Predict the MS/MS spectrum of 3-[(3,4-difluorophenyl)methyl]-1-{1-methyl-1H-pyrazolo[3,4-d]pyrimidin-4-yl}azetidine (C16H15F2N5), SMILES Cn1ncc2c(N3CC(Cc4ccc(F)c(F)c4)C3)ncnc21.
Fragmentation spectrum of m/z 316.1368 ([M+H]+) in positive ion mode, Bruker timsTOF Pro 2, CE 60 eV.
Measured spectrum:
strong (>30%): 133.051 [C6H5N4+] 127.036 [C7H5F2+]
medium (5-30%): 174.078 [C8H8N5+] 162.078 [C7H8N5+] 161.082 [C8H9N4+] 152.043 [C9H6F2+] 151.036 [C9H5F2+] 146.053 107.032 106.041 101.020 78.034
weak (<5%): 188.094 [C9H10N5+] 147.062 [C10H8F+] 145.046 [C10H6F+] 79.030
CCS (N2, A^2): 169.0
